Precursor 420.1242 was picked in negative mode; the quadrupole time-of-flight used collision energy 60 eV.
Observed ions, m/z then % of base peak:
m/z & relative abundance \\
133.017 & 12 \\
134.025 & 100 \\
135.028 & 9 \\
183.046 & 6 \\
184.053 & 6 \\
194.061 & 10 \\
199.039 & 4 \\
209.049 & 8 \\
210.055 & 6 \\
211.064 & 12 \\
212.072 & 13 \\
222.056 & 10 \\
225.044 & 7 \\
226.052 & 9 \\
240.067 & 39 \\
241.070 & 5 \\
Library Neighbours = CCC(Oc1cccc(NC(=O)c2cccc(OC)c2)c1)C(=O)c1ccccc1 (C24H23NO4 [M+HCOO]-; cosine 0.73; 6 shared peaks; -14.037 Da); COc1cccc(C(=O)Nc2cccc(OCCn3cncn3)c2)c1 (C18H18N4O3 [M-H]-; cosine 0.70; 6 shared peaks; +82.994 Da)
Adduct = [M-H]-
Formula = C19H23N3O6S
Fragments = 240.067 C14H10NO3-; 212.072 C13H10NO2-; 134.025 C7H4NO2-
Smiles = CCN(CC)S(=O)(=O)c1ccc(O)c(NC(=O)c2cccc(OCC(N)=O)c2)c1
